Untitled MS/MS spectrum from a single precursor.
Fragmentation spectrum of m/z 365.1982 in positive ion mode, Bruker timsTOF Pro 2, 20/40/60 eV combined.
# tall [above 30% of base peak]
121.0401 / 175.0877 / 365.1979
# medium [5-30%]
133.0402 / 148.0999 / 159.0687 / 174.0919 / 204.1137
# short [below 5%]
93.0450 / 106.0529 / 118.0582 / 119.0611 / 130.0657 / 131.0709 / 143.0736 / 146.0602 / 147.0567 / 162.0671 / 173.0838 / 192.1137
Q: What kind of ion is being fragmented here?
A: [M+H]+
Q: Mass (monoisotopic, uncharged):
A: 364.1899
Q: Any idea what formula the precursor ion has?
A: C21H25N4O2+
Q: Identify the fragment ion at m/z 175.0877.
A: C10H11N2O+
Q: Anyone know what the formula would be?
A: C21H24N4O2
Q: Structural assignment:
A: COc1cccc2[nH]cc(CCNC(=O)c3ccc(NCC4CC4)nc3)c12
